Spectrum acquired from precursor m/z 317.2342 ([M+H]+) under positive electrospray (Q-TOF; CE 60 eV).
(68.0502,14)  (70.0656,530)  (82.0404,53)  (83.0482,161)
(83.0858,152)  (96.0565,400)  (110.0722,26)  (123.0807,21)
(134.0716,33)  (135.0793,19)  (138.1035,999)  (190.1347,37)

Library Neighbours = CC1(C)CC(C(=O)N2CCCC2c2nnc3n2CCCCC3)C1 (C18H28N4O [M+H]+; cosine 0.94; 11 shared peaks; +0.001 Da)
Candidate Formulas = C15H29FN4O2 (-1.7 ppm), C18H28N4O (+1.9 ppm), C18H36S2 (+3.4 ppm); 10 CHNOPSFCl formulas within 10 ppm
Formula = C18H28N4O
Fragments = 138.1035 C7H12N3+, 96.0565 C4H6N3+, 70.0656 C4H8N+
Diagnostic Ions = 70.0656 = pyrrolinium (proline/pyrrolidine immonium)
Rdbe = 7
Name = 1-cyclohexanecarbonyl-2-{5H,6H,7H,8H,9H-[1,2,4]triazolo[4,3-a]azepin-3-yl}pyrrolidine
Smiles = C(=O)(C1CCCCC1)N1CCCC1c1nnc2n1CCCCC2
